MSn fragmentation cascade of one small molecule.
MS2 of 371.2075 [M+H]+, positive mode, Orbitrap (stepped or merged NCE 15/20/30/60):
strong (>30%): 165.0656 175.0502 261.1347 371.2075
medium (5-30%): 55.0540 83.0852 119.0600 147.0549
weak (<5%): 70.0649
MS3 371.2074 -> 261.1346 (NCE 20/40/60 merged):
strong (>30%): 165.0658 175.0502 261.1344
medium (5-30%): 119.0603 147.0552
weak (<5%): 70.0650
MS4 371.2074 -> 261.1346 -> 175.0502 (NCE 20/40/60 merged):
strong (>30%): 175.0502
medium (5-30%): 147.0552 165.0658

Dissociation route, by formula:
C20H27N4O3+ -(C7H10O)-> C13H17N4O2+ -(C4H10N2)-> C9H7N2O2+
Question: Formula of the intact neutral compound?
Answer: C20H26N4O3
Question: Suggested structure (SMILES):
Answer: C1CCCCC1C(=O)N1CCC(NC(=O)c2ccc3[nH]c(=O)n(C)c3c2)C1
